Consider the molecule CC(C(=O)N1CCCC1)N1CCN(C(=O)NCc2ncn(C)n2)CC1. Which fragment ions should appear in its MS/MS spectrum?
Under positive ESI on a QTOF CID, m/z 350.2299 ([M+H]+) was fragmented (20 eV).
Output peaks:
MZ: [113.1081, 212.1766, 251.1629]
ab: [129, 999, 96]
